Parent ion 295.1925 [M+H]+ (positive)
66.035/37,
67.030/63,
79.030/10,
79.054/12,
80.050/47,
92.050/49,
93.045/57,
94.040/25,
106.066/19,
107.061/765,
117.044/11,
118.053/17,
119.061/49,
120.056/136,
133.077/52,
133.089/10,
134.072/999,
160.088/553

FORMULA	C18H22N4
SMILES	CCc1cccc(C)c1NCc1cn2c(C)cc(C)nc2n1
INSTRUMENT	Bruker timsTOF Pro 2
COLLISION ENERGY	60 eV
CCS	172.6
